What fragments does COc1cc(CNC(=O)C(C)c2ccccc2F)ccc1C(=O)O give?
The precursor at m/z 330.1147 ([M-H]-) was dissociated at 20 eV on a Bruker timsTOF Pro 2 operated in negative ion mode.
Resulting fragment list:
- mass_to_charge = 330.114; int = 4
- mass_to_charge = 266.119; int = 100
- mass_to_charge = 158.061; int = 2
- mass_to_charge = 145.054; int = 27
- mass_to_charge = 130.066; int = 3
- mass_to_charge = 123.062; int = 16
CCS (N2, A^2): 176.3
